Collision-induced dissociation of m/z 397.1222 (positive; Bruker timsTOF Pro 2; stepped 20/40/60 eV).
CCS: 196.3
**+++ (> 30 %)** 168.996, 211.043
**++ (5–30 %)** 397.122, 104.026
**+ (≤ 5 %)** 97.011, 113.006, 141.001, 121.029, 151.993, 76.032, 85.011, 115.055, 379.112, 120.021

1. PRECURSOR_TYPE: [M+H]+
2. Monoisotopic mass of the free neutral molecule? 396.1144
3. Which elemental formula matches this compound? C21H20N2O4S
4. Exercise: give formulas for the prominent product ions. 211.043 C10H11O3S+; 168.996 C7H5O3S+; 104.026 C7H4O+; 97.011 C5H5S+
5. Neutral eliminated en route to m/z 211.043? C11H10N2O
6. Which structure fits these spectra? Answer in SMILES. CCCS(=O)(=O)c1ccccc1C(=O)Nc1ccc(Oc2ccccc2)cn1
